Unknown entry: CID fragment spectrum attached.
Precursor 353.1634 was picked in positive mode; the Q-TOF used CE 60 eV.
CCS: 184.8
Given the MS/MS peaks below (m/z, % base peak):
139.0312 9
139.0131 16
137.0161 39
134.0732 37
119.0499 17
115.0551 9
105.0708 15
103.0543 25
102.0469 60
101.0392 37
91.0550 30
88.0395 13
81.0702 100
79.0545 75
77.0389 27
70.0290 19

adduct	[M+H]+
formula	C18H25ClN2O3
rdbe	7
smiles	COCC(NC(=O)N1CCOCC2(CCC2)C1)c1ccc(Cl)cc1
